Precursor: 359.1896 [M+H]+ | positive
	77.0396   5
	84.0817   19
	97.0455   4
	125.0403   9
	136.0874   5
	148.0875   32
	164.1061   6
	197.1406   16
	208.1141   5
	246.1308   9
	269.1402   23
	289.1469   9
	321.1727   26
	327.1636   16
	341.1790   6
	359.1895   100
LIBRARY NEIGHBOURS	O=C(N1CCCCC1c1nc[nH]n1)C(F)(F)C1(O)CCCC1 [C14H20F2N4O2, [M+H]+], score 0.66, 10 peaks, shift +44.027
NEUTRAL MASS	358.1816
FORMULA	C16H24F2N4O3
RDBE	6
GROUPS	amide; alcohol; methoxy; piperidine
SMILES	COCc1n[nH]c(C2CCCCN2C(=O)C(F)(F)C2(O)CCCC2)n1
INSTRUMENT	Bruker timsTOF Pro 2
COLLISION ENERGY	stepped 20/40/60 eV
CCS	180.2
